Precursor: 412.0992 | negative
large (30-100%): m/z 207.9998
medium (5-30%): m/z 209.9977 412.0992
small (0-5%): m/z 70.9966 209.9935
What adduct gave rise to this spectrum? [M-H]-
Neutral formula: C20H20ClN5OS
Please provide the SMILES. C1(NC(=O)c2sc(-c3cccc(Cl)c3)nc2C)CCCN(c2ncccn2)C1
MS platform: Bruker timsTOF Pro 2
CE: 20 eV
Collision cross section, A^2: 207.2
